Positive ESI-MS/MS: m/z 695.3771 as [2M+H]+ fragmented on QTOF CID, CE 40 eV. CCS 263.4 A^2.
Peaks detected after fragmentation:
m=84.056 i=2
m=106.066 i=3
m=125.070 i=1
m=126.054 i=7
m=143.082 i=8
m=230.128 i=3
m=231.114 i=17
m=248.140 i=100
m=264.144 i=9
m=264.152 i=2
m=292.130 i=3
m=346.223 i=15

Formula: C18H25N3O4
Smiles: CC(C)(C)OC(=O)NCCNC(=O)C1CC(=O)N(c2ccccc2)C1
